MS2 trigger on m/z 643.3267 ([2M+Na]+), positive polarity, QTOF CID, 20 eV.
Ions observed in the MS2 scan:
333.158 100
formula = C19H22N2O2
fragments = 333.158 C19H22N2NaO2+
